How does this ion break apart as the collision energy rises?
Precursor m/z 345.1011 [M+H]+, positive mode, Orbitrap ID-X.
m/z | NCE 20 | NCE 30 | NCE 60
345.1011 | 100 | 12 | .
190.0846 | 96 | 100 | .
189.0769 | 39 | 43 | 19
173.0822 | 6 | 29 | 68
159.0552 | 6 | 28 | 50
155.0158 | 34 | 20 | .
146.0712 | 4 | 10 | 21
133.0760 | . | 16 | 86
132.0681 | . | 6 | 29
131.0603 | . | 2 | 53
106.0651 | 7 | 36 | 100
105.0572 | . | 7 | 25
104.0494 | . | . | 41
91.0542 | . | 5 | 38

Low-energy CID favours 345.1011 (C16H17N4O3S+), whereas high-energy CID favours 106.0651 (C7H8N+).
fragments: 190.0846 C9H10N4O+, 189.0769 C9H9N4O+, 173.0822 C9H9N4+, 159.0552 C9H7N2O+, 155.0158 C7H7O2S+, 146.0712 C8H8N3+, 106.0651 C7H8N+, 105.0572 C7H7N+
formula: C16H16N4O3S
smiles: Cc1ccc(S(=O)(=O)Nc2cccc(-n3cn[nH]c3=O)c2C)cc1
